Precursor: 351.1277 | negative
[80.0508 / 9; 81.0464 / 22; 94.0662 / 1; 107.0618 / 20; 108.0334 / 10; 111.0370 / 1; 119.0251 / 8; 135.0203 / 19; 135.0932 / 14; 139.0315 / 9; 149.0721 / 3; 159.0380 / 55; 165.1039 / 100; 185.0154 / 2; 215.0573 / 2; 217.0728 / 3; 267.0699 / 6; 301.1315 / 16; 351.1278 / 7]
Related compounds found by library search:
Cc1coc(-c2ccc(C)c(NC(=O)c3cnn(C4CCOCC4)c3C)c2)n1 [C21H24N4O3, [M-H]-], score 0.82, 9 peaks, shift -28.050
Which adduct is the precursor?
[M-H]-
What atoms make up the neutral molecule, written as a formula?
C16H18F2N4O3
Q: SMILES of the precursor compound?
Cc1c(C(=O)Nc2ccc(OC(F)F)nc2)cnn1C1CCOCC1
Instrument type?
Bruker timsTOF Pro 2
Energy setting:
40 eV
Collision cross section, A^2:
188.4
